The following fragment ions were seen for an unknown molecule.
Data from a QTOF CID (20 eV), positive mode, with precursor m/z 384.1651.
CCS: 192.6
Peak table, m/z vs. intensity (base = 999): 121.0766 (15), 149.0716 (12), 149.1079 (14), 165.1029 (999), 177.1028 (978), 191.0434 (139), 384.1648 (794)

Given [M+H]+, one obtains M = 384.1651 - 1.0073 = 383.1578 Da.
Accurate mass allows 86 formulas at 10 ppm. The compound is C17H20F3N5O2 (+2.4 ppm, 9 rings plus double bonds).
Sub-formulas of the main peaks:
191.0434 C7H6F3N2O+, loss of C10H15N3O
177.1028 C10H13N2O+, loss of C7H8F3N3O
These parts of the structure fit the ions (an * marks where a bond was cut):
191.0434 *C(=O)c1cnn(CCC(F)(F)F)c1
177.1028 *Cc1cccnc1N1CCOCC1
Annotation: O=C(NCc1cccnc1N1CCOCC1)c1cnn(CCC(F)(F)F)c1, C17H20F3N5O2
